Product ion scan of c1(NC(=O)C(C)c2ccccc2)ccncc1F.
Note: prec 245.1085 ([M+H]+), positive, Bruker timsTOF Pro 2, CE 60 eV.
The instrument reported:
peak(77.039, 24) peak(79.055, 12) peak(86.041, 7) peak(93.045, 5)[C5H5N2+] peak(96.025, 23)[C5H3FN+] peak(103.055, 17) peak(105.071, 29) peak(113.052, 100)[C5H6FN2+]
CCS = 155.9
